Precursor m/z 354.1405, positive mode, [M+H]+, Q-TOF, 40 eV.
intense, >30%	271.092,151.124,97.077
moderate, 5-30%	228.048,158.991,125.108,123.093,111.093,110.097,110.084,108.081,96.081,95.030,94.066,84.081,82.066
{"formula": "C15H20FN5O2S", "smiles": "Cn1cc(CN2CCC(NS(=O)(=O)c3ccc(F)cc3)CC2)nn1"}
